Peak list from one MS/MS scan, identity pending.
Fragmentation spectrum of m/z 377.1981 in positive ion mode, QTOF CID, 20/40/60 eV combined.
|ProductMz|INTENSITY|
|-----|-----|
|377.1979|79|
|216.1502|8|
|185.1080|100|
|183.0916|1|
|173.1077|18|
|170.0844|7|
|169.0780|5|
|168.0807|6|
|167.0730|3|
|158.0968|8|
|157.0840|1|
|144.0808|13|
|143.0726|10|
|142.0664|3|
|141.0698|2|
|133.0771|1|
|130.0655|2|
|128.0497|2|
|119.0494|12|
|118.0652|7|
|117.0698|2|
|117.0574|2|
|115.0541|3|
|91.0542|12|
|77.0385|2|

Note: [M+H]+ assumed; M = 377.1981 - 1.0073 = 376.1908 Da.
69 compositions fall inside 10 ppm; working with C22H24N4O2 (+2.4 ppm; RDBE 13).
Main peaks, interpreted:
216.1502 C13H18N3+, loss of C9H7NO2
185.1080 C12H13N2+, loss of C10H12N2O2
173.1077 C11H13N2+, loss of C11H12N2O2
170.0844 C11H10N2+, loss of C11H15N2O2
169.0780 C11H9N2+, loss of C11H16N2O2
168.0807 C12H10N+, loss of C10H15N3O2
119.0494 C8H7O+, loss of C14H18N4O
118.0652 C8H8N+, loss of C14H17N3O2
91.0542 C7H7+, loss of C15H18N4O2; benzyl/tropylium
Rough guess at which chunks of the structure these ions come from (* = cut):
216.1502 *N(C)Cc1c(C)nn(-c2ccccc2)c1C
185.1080 *Cc1c(C)nn(-c2ccccc2)c1C
173.1077 *c1c(C)nn(-c2ccccc2)c1C
170.0844 *c1c(C)nn(-c2ccccc2)c1C
The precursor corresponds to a C22H24N4O2 species with structure c1ccccc1-n1nc(C)c(CN(C)C(=O)NC2COc3ccccc32)c1C.
